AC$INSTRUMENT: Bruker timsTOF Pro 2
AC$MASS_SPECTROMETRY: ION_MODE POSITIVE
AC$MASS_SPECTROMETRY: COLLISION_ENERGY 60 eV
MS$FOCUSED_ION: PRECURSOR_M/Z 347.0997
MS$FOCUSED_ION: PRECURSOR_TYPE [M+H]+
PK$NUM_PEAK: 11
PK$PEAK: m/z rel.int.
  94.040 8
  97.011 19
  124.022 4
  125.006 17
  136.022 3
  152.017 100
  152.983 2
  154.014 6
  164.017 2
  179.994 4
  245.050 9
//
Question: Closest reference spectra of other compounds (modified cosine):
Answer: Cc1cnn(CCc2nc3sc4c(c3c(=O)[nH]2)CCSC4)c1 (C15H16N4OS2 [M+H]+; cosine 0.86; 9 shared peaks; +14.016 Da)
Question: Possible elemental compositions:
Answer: C16H18N4OS2 (+0.6 ppm), C11H22O10S (-2.7 ppm), C15H17ClF2N2O3 (+8.2 ppm); 98 CHNOPSFCl formulas within 10 ppm
Question: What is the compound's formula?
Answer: C16H18N4OS2
Question: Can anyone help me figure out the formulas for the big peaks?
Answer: 245.050 C11H9N4OS+
Question: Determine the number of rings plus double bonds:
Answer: 10
Question: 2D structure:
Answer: CC(C)(C)n1cc(-c2nc3sc4c(c3c(=O)[nH]2)CCSC4)cn1
